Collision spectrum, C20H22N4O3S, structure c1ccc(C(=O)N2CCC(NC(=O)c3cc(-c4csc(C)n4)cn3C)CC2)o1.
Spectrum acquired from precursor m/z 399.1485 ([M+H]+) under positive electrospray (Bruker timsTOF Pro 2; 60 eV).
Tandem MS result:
over 30%: m/z 136.0222; 177.0490 [C9H9N2S+]; 205.0439 [C10H9N2OS+]
5 to 30%: m/z 94.9961; 95.0138 [C5H3O2+]; 104.0505 [C7H6N+]; 109.0116; 138.0381; 150.0380; 162.0260 [C8H6N2S+]; 164.0175; 178.0440 [C8H8N3S+]; 179.0647 [C9H11N2S+]; 190.0206 [C9H6N2OS+]
up to 5%: m/z 92.0506 [C6H6N+]; 94.0662 [C6H8N+]
